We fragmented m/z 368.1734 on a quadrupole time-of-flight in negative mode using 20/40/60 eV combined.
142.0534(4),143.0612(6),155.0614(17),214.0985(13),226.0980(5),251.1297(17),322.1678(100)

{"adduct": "[M+HCOO]-", "formula": "C18H21N5O", "smiles": "c1ccc2c(C(=O)NCC)cc(NCc3ccnn3CC)nc2c1"}
